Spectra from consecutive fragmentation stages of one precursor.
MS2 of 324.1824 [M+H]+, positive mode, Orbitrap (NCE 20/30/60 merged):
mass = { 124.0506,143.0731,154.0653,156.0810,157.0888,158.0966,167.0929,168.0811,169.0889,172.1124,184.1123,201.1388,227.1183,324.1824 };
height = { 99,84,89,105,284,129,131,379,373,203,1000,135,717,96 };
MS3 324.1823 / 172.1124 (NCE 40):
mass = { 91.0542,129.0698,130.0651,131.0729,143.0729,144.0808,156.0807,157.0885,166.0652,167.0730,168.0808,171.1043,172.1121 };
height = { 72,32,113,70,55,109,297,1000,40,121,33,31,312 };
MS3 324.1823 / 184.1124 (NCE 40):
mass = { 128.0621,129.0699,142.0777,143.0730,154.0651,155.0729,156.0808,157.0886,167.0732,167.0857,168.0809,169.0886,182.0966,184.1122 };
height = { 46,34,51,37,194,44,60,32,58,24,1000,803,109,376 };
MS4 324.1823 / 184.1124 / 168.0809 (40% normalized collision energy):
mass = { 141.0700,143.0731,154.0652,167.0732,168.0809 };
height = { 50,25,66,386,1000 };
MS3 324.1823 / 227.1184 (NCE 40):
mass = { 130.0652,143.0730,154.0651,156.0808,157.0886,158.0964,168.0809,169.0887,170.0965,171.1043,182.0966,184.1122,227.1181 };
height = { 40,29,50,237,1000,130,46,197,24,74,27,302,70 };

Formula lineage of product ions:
C18H22N5O+, minus C6H8N4O gives C12H14N+
C18H22N5O+, minus C5H8N4O gives C13H14N+, minus CH4 gives C12H10N+
C18H22N5O+, minus C4H7N3 gives C14H15N2O+
Question: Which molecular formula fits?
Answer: C18H21N5O
Question: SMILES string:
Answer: C12(CCN(C(=O)Nc3cnn(C)c3)CC1)C(C)=Nc1ccccc12
